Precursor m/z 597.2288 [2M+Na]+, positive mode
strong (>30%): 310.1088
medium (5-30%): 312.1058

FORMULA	C13H21NO4S
PRECURSOR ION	C26H42N2NaO8S2+
FRAGMENTS	310.1088 C13H21NNaO4S+
INSTRUMENT	Bruker timsTOF Pro 2
COLLISION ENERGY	20 eV
CCS	242.8
